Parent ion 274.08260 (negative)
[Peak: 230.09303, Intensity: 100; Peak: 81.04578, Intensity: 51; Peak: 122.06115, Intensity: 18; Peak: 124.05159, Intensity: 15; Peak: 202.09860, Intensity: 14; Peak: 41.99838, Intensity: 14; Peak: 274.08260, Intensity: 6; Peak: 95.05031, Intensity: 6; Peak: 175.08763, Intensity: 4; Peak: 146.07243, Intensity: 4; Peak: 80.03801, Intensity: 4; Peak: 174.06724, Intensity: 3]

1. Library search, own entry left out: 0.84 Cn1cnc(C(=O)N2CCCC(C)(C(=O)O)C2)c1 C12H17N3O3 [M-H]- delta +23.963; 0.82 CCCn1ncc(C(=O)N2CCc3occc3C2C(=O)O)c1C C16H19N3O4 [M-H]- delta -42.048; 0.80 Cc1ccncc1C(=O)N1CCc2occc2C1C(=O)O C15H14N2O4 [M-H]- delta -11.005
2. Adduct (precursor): [M-H]-
3. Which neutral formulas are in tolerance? C14H14FN3S (+2.3 ppm), C13H13N3O4 (-2.7 ppm), C13H16ClF2NO (+3.7 ppm); 11 CHNOPSFCl formulas within 5 ppm
4. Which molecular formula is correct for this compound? C13H13N3O4
5. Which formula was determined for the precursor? C13H12N3O4-
6. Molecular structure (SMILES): Cc1ncc(C(=O)N2CCc3occc3C2C(=O)O)[nH]1
7. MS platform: Orbitrap ID-X, MSn scans merged into one pseudo-MS2
8. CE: NCE 20/30/40/60 merged
